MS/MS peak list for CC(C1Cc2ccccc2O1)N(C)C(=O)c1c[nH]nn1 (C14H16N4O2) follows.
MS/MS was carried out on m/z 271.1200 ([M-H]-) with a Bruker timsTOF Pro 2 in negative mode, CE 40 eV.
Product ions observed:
125.046[100%]|68.026[22%]|176.108[22%]|106.042[10%]|98.037[5%]|157.052[2%]|80.051[2%]|97.041[2%]
CCS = 159.6
